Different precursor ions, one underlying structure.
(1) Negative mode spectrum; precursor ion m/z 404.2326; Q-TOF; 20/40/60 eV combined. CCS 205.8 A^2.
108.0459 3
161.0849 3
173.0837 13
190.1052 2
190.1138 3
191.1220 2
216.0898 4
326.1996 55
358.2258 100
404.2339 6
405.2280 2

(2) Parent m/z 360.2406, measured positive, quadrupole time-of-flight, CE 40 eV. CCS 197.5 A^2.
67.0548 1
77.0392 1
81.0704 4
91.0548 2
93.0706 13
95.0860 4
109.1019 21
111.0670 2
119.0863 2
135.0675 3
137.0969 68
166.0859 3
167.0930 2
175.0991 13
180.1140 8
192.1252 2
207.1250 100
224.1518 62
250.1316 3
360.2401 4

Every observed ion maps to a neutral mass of 359.2344 from 404.2326 as [M+HCOO]-, 359.2333 from 360.2406 as [M+H]+.
FORMULA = C19H29N5O2
FRAGMENTS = from the [M+HCOO]- precursor, 358.2258 C19H28N5O2-; 326.1996 C18H24N5O-; 216.0898 C10H10N5O-; 190.1138 C11H14N2O-; 173.0837 C9H9N4-
NAME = N-{[(2R,4R)-1-(6-aminopyrimidin-4-yl)-4-methoxypyrrolidin-2-yl]methyl}-2-(4-methylcyclohexylidene)acetamide
SMILES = COC1CC(CNC(=O)C=C2CCC(C)CC2)N(c2cc(N)ncn2)C1
